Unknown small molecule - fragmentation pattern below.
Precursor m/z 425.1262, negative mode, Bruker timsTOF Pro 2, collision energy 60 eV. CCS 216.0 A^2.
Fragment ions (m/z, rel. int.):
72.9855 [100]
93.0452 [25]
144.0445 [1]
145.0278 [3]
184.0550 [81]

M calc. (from [M-H]-): 425.1262 + 1.0073 = 426.1335 Da
Mass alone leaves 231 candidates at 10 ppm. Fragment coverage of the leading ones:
C17H18N10O2S 0.0 ppm, 100%
C17H24ClN6O3P -0.3 ppm, 100%
C18H23ClF4N2O3 +0.3 ppm, 100%
C19H21F3N4O2S -0.6 ppm, 100%
C18H24Cl2N6O2 -0.7 ppm, 100%
On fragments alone C19H21F3N4O2S and C17H18N10O2S are a draw. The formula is C19H21F3N4O2S (-0.6 ppm, RDBE 10).
Fragment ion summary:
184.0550 C7H10N3OS-, loss of C12H10F3NO
145.0278 C7H4F3-, loss of C12H16N4O2S
93.0452 C5H5N2-, loss of C14H15F3N2O2S
Structural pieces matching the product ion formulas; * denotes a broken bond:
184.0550 *Nc1nnc(C2CCOCC2)s1
145.0278 *c1cccc(C(F)(F)F)c1
Spectrum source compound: O=C(Nc1nnc(C2CCOCC2)s1)NC1(c2cccc(C(F)(F)F)c2)CCC1, C19H21F3N4O2S.
